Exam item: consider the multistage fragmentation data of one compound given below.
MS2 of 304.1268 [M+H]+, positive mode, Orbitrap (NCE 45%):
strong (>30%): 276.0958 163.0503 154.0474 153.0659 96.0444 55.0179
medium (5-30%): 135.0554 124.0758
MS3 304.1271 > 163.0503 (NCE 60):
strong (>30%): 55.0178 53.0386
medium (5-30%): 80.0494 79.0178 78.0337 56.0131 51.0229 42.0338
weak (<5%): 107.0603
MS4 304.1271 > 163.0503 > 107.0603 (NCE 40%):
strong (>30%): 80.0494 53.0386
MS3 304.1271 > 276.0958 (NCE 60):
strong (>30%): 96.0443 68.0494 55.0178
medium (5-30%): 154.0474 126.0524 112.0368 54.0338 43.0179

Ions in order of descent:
C13H17F3N3O2+ -(C5H10F3N)-> C8H7N2O2+ -(C2O2)-> C6H7N2+
C13H17F3N3O2+ -(C2H4)-> C11H13F3N3O2+
1. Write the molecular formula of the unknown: C13H16F3N3O2
2. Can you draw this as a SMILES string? CN(CC(F)(F)F)C(=O)Cn1cnc(C2CCC2)cc1=O
